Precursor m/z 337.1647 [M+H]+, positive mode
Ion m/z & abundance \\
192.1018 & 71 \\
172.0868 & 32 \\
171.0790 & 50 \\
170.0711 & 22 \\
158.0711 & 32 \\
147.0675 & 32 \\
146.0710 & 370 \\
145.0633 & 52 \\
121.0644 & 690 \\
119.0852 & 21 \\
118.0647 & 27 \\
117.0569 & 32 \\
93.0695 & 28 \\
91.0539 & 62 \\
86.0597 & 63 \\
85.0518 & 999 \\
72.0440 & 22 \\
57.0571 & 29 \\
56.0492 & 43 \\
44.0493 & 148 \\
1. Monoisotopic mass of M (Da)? 336.1586
2. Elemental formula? C19H20N4O2
3. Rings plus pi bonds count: 12
4. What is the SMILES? Cc1ccccc1OCC(=O)NCCn1ccc(-c2ccccn2)n1
5. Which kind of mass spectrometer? Orbitrap ID-X
6. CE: NCE 60%
